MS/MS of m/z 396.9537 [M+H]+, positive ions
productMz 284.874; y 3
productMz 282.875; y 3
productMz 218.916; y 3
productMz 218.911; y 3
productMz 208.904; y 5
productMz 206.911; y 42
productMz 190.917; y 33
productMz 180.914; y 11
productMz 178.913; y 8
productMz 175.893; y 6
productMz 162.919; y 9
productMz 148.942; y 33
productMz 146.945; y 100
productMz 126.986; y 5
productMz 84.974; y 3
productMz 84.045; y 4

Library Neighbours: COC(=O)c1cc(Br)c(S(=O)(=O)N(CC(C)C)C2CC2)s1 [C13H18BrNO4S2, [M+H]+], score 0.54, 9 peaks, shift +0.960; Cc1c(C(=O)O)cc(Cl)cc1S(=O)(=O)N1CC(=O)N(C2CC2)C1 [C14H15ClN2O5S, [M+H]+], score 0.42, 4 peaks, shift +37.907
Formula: C11H13BrN2O5S2
Precursor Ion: C11H14BrN2O5S2+
Fragments: 206.911 C5H4BrO2S+; 190.917 C5H4BrOS+; 175.893 C4HBrOS+; 84.045 C4H6NO+
Smiles: COC(=O)c1cc(Br)c(S(=O)(=O)N2CCNC(=O)C2C)s1
Instrument: Bruker timsTOF Pro 2
Collision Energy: 60 eV
Ccs: 178.8
